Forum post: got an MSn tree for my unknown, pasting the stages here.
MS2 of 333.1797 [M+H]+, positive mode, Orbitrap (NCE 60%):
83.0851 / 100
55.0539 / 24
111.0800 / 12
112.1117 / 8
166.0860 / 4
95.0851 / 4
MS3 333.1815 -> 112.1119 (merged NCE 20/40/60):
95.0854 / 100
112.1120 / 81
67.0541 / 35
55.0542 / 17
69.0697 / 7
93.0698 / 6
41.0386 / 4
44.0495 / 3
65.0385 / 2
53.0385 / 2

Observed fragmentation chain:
C18H25N2O4+ -(C11H11NO4)-> C7H14N+
1. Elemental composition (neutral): C18H24N2O4
2. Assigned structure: COC(=O)c1ccc(NC(=O)CNC(=O)C2CCCCC2)c(C)c1
